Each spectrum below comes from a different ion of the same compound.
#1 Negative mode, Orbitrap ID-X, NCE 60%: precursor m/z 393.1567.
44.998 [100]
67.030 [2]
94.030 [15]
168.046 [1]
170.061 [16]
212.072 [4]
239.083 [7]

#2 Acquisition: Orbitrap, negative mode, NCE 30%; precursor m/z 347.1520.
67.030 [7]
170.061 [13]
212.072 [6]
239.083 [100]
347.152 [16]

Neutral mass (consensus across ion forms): 348.1585 from 393.1567 as [M+HCOO]-, 348.1593 from 347.1520 as [M-H]-
FORMULA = C20H20N4O2
FRAGMENTS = from the [M-H]- precursor, 239.083 C14H11N2O2-, 212.072 C13H10NO2-, 170.061 C11H8NO-, 67.030 C3H3N2-
SMILES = c1(Oc2cccnc2)ccc(C(=O)NC2CC(Cn3cccn3)C2)cc1
